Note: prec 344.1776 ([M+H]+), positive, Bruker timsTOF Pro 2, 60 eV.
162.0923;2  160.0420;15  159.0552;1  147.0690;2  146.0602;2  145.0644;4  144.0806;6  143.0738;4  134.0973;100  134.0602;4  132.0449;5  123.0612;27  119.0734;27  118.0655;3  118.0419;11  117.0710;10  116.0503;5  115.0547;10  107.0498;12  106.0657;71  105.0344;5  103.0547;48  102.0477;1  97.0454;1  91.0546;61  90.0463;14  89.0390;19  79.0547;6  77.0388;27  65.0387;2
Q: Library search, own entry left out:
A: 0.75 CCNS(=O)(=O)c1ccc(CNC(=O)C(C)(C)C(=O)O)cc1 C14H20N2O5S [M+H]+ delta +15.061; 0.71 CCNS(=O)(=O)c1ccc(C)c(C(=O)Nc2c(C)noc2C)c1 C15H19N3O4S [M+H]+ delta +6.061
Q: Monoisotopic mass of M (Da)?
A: 343.1696
Q: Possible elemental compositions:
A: C14H25F4N3S (-0.6 ppm), C19H22FN3O2 (+2.1 ppm), C22H21N3O (+5.4 ppm), C9H26ClN9OS (+9.8 ppm); 46 CHNOPSFCl formulas within 10 ppm
Q: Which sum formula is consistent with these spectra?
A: C19H22FN3O2
Q: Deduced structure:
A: c1cc(F)cc(CCNC(=O)NCc2ccc(C(=O)NCC)cc2)c1
